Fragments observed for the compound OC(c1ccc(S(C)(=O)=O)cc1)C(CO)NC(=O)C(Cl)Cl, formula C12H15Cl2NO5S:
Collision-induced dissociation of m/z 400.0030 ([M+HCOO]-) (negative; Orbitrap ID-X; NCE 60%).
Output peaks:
41.9981  235 CNO-
63.9619  222 O2S-
78.9854  999 CH3O2S-
82.9456  97 CHCl2-
84.0085  75 C3H2NO2-
119.0496  579 C8H7O-
121.0287  123
145.0651  69
155.0165  147 C7H7O2S-
168.9956  361
170.0034  85
181.0319  38
185.0269  337 C8H9O3S-
188.9993  352
197.0137  48
212.0378  82 C9H10NO3S-
232.0537  48
